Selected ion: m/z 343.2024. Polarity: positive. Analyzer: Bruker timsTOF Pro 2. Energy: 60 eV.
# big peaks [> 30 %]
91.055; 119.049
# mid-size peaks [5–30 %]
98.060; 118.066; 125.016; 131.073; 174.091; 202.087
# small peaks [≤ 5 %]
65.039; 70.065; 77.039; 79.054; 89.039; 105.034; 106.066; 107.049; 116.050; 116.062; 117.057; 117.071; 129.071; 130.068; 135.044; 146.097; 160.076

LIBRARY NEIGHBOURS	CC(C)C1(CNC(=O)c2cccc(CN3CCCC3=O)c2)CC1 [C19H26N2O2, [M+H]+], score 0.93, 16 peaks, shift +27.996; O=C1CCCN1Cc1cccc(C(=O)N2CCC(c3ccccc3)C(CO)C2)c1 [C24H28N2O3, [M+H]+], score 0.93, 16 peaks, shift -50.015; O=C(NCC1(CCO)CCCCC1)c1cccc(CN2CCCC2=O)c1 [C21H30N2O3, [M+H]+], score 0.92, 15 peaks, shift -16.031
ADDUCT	[M+H]+
FORMULA	C20H26N2O3
DIAGNOSTIC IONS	105.034 = benzoyl, 91.055 = benzyl/tropylium, 70.065 = pyrrolinium (proline/pyrrolidine immonium)
SMILES	O=C1CCCN1Cc1cccc(C(=O)N2CCOC3CCCCC32)c1
NAME	1-{[3-(octahydro-2H-1,4-benzoxazine-4-carbonyl)phenyl]methyl}pyrrolidin-2-one
